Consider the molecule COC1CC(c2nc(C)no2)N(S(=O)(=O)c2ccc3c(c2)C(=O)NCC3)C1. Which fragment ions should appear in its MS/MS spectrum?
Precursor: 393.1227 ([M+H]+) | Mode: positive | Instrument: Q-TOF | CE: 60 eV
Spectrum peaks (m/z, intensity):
# Tall (30-100%)
146.0609, 118.0656
# Medium (5-30%)
91.0544, 117.0577
